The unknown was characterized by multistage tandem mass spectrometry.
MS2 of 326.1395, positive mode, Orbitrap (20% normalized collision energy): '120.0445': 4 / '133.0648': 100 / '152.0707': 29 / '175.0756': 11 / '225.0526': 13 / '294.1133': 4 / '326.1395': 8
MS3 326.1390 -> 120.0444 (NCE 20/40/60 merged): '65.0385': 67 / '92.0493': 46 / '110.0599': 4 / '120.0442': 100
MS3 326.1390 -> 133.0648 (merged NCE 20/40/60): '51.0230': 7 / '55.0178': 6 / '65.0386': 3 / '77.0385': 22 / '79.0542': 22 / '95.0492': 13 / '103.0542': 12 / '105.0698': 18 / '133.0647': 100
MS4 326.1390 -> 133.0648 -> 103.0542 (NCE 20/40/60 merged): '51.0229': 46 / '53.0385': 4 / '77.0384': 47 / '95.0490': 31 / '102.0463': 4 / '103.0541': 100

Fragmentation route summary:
C19H20NO4+ -(C12H14O3)-> C7H6NO+
C19H20NO4+ -(C10H11NO3)-> C9H9O+ -(CH2O)-> C8H7+
Q: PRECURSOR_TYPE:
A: [M+H]+
Q: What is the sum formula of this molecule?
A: C19H19NO4
Q: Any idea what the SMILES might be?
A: COC(=O)c1ccc(NC(=O)CCc2ccc3c(c2)CCO3)cc1
Q: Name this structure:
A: methyl 4-{[3-(2,3-dihydro-1-benzofuran-5-yl)propanoyl]amino}benzoate
